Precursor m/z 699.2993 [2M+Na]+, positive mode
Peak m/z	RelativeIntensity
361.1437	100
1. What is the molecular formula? C19H19FN4O
2. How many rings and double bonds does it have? 12
3. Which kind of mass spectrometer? Bruker timsTOF Pro 2
4. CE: 60 eV
5. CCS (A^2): 259.0
